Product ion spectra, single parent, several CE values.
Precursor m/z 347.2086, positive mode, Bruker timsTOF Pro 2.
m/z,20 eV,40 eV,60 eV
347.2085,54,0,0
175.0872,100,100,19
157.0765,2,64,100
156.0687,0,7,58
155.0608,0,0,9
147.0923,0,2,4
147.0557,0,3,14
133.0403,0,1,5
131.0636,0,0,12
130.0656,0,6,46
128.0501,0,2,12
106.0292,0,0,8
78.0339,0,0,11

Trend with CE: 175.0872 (C10H11N2O+) dominant early, 157.0765 (C10H9N2+) dominant late.
In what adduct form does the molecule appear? [M+H]+. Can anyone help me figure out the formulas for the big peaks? 175.0872 C10H11N2O+, 157.0765 C10H9N2+, 156.0687 C10H8N2+, 147.0557 C8H7N2O+, 130.0656 C9H8N+, 128.0501 C9H6N+, 78.0339 C5H4N+. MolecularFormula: C18H26N4O3. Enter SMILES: C1CC(NC(=O)c2cccnc2N2CCCC2)CCN1C(=O)OCC.
